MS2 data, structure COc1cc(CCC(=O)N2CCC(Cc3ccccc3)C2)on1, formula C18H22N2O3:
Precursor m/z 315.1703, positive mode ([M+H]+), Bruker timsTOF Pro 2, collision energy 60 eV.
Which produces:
83.0356 (63), 84.0448 (95), 91.0548 (999), 94.0293 (234), 98.0613 (74), 105.0707 (148), 112.0405 (121), 115.0543 (264), 117.0708 (280), 126.0552 (125), 128.0621 (76), 130.0782 (77)
CCS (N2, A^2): 175.5
